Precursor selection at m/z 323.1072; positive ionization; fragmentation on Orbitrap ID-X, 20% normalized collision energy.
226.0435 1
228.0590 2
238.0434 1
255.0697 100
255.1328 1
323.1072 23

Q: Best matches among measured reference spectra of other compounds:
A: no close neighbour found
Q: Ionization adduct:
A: [M+H]+
Q: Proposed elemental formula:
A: C16H14N6S
Q: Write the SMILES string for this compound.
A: c1cnc2ncnc(NCC(c3ccsc3)n3cccn3)c2c1
